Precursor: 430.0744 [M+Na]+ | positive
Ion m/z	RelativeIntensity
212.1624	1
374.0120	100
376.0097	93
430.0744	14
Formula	C18H22BrN3O3
Neutral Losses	C4H8 (butene) to 374.0120
Smiles	O(C(=O)CCNC(=O)c1cc(C)n(-c2ccc(Br)cc2)n1)C(C)(C)C
Instrument	Bruker timsTOF Pro 2
Collision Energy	20/40 eV combined
Ccs	192.4
